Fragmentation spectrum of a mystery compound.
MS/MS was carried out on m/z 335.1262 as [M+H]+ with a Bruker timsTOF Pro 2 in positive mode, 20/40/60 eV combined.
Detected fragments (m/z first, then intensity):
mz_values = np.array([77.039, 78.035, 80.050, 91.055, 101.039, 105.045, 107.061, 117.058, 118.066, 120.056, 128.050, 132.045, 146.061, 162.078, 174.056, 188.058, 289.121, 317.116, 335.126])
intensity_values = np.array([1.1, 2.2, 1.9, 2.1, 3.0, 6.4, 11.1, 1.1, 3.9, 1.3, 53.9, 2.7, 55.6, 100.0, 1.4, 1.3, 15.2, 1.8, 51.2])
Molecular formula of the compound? C17H14N6O2. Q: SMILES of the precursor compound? O=C1CC(C(=O)Nc2nnc(-c3ccccn3)[nH]2)c2ccccc2N1.
